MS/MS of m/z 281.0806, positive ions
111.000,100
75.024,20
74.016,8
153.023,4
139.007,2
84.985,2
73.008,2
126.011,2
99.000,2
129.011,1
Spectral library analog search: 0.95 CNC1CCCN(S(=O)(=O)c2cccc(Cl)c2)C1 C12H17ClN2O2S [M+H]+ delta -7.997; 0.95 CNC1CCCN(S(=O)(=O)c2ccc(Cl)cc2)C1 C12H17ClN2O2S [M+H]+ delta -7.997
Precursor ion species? [M+H]+
Formula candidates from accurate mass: C9H14ClFN4O3 (-1.9 ppm), C12H13ClN4O2 (+2.2 ppm), C9H13FN2O7 (+9.4 ppm); 45 CHNOPSFCl formulas within 10 ppm
Best-fit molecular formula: C12H13ClN4O2
Write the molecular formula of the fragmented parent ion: C12H14ClN4O2+
Can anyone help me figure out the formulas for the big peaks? 111.000 C6H4Cl+, 75.024 C6H3+, 74.016 C6H2+
Write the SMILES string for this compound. CCNC(=O)CNc1nc(-c2cccc(Cl)c2)no1
Instrument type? Bruker timsTOF Pro 2
Energy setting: 60 eV
CCS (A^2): 165.0
